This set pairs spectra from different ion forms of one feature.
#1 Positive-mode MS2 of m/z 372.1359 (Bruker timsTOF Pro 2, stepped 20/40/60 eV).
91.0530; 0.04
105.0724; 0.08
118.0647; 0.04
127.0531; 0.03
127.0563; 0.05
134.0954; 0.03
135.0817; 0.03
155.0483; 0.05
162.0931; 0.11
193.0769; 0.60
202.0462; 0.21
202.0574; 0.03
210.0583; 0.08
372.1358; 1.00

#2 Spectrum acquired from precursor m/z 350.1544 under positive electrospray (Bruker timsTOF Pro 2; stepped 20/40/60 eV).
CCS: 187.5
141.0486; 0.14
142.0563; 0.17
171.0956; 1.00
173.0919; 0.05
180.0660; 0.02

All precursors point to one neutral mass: 349.1467 from 372.1359 as [M+Na]+, 349.1471 from 350.1544 as [M+H]+.
- So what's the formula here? C17H23N3O3S
- Peak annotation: from the [M+Na]+ precursor, 202.0462 C9H9NNaO3+, 193.0769 C8H14N2NaS+
- Putative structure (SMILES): CCC(C)c1csc(N(C)C(=O)c2[nH]c(C)c(C(=O)OC)c2C)n1
- State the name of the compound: methyl 5-{[4-(butan-2-yl)-1,3-thiazol-2-yl](methyl)carbamoyl}-2,4-dimethyl-1H-pyrrole-3-carboxylate
